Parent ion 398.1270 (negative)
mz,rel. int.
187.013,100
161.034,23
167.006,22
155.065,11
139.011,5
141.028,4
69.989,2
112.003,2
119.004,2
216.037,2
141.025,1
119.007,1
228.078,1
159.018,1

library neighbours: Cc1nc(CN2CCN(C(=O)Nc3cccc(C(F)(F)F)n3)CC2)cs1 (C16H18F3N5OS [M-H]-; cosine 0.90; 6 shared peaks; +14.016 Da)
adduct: [M-H]-
formula: C17H20F3N5OS
precursor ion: C17H19F3N5OS-
smiles: CCc1nc(CN2CCN(C(=O)Nc3ccc(C(F)(F)F)nc3)CC2)cs1
instrument: Bruker timsTOF Pro 2
collision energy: 60 eV
ccs: 203.2
